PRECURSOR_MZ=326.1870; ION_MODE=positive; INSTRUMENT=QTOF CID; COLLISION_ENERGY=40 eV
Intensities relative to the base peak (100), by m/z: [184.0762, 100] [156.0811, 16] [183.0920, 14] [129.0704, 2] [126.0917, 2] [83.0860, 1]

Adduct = [M+H]+
Formula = C19H23N3O2
Smiles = Cc1cc(C(=O)NC2CCC(C(N)=O)CC2)c2nccc(C)c2c1
